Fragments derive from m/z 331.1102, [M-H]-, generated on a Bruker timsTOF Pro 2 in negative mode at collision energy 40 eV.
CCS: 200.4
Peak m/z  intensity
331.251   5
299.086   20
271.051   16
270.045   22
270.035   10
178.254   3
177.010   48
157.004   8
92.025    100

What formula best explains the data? C17H17FN2O4. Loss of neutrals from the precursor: CH4O (methanol) to 299.086. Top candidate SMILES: CCOc1cccc(C(=O)Nc2ccc(F)c(NC(=O)OC)c2)c1.
